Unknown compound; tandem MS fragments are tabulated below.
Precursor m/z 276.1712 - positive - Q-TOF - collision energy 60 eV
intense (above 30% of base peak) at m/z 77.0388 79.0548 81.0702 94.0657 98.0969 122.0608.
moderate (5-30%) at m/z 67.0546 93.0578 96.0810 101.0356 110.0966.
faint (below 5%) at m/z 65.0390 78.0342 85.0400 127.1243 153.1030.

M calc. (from [M+H]+): 276.1712 - 1.0073 = 275.1639 Da
Taking C15H21N3O2 from the 8 candidates at 10 ppm (+2.0 ppm error, RDBE 7).
Can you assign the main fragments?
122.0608 C7H8NO+, loss of C8H14N2O
98.0969 C6H12N+, loss of C9H10N2O2
94.0657 C6H8N+, loss of C9H14N2O2
81.0702 C6H9+, loss of C9H13N3O2
79.0548 C6H7+, loss of C9H15N3O2
Substructure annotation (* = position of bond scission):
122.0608 *C(=O)c1[nH]c(C)cc1C
98.0969 *NC1CCCCC1*
94.0657 *c1[nH]c(C)cc1C
81.0702 *C1CCCCC1*
Best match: Cc1cc(C)c(C(=O)N2CC(=O)NC3CCCCC32)[nH]1 [C15H21N3O2]
